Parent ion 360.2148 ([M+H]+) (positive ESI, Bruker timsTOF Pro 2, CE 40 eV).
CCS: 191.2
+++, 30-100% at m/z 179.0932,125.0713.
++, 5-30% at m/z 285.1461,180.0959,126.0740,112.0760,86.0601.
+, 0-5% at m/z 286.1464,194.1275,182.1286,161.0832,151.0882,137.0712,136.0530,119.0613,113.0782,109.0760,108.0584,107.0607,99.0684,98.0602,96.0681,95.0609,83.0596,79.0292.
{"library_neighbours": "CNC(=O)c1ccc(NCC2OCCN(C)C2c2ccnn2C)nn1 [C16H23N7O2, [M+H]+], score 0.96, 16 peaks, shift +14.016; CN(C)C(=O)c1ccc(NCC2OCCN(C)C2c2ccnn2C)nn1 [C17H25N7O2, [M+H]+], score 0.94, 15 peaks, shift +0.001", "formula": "C17H25N7O2", "precursor_ion": "C17H26N7O2+", "smiles": "N1(C)CCOC(CNc2ccc(C(=O)NCC)nn2)C1c1ccnn1C"}
